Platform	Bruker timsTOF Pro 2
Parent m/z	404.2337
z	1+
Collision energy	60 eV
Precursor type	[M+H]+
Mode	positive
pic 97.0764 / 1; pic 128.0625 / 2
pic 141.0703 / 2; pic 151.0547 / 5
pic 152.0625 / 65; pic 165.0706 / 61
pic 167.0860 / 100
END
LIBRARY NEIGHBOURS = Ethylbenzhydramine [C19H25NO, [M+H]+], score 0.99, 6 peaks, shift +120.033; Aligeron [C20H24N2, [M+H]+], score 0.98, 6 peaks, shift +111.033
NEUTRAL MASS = 403.2260
FORMULA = C25H29N3O2
RDBE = 13
SMILES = CC(NC(=O)CN1CCN(C(c2ccccc2)c2ccccc2)CC1)c1ccco1
